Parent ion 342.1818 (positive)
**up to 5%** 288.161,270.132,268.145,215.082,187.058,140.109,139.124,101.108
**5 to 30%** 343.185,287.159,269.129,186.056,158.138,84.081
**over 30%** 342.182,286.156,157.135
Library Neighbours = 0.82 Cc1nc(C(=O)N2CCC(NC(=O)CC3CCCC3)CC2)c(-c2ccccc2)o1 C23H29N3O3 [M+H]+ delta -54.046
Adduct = [M+H]+
Candidate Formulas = C16H24FN3O4 (-1.6 ppm), C19H23N3O3 (+1.7 ppm), C17H22F3N3O (+8.9 ppm), C16H24F5NO (-9.6 ppm); 40 CHNOPSFCl formulas within 10 ppm
Formula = C19H23N3O3
Precursor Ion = C19H24N3O3+
Fragments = 286.156 C16H20N3O2+, 269.129 C16H17N2O2+, 186.056 C11H8NO2+, 157.135 C8H17N2O+, 84.081 C5H10N+
Diagnostic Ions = 84.081 = tetrahydropyridinium (piperidine type)
Smiles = CCC(=O)NC1CCCN(C(=O)Cc2cc(-c3ccccc3)on2)C1
Instrument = Bruker timsTOF Pro 2
Collision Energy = 20 eV
Ccs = 184.5
